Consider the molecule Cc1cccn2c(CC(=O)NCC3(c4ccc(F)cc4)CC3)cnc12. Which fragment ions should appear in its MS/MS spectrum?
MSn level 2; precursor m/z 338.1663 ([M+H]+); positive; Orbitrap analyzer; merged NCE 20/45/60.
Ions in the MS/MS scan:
145.0760	999
338.1660	725
121.0447	460
149.0761	326
109.0446	310
173.0711	128
119.0602	90
190.0975	67
129.0698	41
134.0525	41
129.0447	30
147.0604	29
172.0870	21
